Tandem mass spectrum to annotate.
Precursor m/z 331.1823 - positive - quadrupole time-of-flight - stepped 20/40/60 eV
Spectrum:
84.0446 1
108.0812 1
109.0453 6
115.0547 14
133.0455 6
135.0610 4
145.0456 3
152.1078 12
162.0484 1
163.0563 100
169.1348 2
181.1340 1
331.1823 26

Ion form [M+H]+; neutral M computed as 331.1823 - 1.0073 = 330.1750.
37 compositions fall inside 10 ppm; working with C19H23FN2O2 (+2.0 ppm; RDBE 9).
MS2 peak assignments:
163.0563 C10H8FO+, loss of C9H16N2O
145.0456 C10H6F+, loss of C9H18N2O2
135.0610 C9H8F+, loss of C10H16N2O2
133.0455 C9H6F+, loss of C10H18N2O2
115.0547 C9H7+, loss of C10H17FN2O2
109.0453 C7H6F+, loss of C12H18N2O2; fluorobenzyl
Hence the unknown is Cc1c(CNC(=O)C2CC2C2CCNCC2)oc2ccc(F)cc12, corresponding to C19H23FN2O2.
